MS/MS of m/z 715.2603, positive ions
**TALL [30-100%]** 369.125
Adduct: [2M+Na]+
Formula: C18H22N2O3S
Instrument: Bruker timsTOF Pro 2
Collision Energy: 40 eV
Ccs: 265.0
